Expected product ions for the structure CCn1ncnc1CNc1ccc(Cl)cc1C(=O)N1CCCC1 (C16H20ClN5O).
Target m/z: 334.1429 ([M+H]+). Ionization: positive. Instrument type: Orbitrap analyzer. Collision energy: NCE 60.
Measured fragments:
{"mz": [70.040, 72.081, 84.081, 98.071, 166.006, 168.021, 184.016, 207.044], "int": [791, 123, 331, 209, 1000, 356, 190, 118]}
